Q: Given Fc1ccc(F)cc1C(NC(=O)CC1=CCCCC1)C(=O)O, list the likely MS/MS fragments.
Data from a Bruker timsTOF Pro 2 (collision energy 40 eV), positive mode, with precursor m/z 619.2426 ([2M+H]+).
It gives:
major, > 30 % | 188.0517 [C8H8F2NO2+]
moderate, 5–30 % | 95.0858 [C7H11+],142.0464 [C7H6F2N+]
minor, ≤ 5 % | 123.0806 [C8H11O+],171.0255 [C8H5F2O2+]
Ion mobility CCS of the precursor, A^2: 232.8
